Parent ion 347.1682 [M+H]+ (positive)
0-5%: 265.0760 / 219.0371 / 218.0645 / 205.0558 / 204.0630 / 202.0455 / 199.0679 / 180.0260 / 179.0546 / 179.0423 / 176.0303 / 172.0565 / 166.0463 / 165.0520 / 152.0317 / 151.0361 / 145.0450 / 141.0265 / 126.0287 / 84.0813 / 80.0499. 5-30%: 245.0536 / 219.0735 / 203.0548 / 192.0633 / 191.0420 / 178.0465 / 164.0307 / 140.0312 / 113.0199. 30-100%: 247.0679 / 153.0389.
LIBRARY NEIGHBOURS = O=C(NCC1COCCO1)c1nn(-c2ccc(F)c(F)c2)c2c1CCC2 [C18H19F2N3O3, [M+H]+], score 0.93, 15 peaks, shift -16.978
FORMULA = C18H20F2N4O
FRAGMENTS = 247.0679 C13H9F2N2O+, 245.0536 C13H7F2N2O+, 219.0735 C12H9F2N2+, 203.0548 C12H7F2N+, 191.0420 C10H5F2N2+, 179.0423 C9H5F2N2+, 113.0199 C6H3F2+
DIAGNOSTIC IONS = 84.0813 = tetrahydropyridinium (piperidine type)
RDBE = 10
SMILES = C(=O)(c1nn(-c2ccc(F)c(F)c2)c2c1CCC2)N1CCC(N)CC1
NAME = 1-[1-(3,4-difluorophenyl)-1H,4H,5H,6H-cyclopenta[c]pyrazole-3-carbonyl]piperidin-4-amine
INSTRUMENT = Bruker timsTOF Pro 2
COLLISION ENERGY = 60 eV
CCS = 182.3
